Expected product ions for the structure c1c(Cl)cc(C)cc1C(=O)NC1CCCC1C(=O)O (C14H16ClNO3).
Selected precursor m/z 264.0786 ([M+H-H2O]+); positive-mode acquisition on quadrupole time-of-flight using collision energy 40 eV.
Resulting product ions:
(65.039 m/z, 5); (67.055 m/z, 15); (89.039 m/z, 4); (95.050 m/z, 100); (125.016 m/z, 32); (153.012 m/z, 30)
CCS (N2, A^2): 161.1
